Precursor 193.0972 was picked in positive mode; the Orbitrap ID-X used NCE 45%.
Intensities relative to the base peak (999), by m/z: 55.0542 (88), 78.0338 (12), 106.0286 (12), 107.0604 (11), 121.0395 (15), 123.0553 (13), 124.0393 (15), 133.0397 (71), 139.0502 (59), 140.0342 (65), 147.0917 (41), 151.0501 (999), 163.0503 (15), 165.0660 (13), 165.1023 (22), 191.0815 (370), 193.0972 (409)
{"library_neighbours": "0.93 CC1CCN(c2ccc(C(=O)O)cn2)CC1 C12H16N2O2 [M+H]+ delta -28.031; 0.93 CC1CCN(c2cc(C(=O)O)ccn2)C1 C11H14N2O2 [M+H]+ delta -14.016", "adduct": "[M+H]+", "formula": "C10H12N2O2", "smiles": "O=C(O)c1ccc(N2CCCC2)nc1"}
